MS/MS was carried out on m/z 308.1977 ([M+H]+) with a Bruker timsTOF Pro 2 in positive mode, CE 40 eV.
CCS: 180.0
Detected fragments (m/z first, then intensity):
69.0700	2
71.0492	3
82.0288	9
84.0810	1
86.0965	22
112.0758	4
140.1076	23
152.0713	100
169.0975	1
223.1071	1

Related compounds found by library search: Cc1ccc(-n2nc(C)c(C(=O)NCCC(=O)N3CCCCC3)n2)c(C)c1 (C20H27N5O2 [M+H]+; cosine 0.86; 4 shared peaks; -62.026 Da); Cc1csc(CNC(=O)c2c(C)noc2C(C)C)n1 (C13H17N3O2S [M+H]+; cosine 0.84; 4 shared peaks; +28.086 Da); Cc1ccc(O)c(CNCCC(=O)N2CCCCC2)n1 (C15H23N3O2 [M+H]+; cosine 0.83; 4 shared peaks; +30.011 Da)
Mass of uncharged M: 307.1896
Molecular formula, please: C16H25N3O3
Write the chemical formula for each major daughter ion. 152.0713 C8H10NO2+, 140.1076 C8H14NO+, 112.0758 C6H10NO+, 86.0965 C5H12N+, 82.0288 C4H4NO+
Propose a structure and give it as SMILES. C(CC(=O)N1CCCCC1)NC(=O)c1c(C)noc1C(C)C
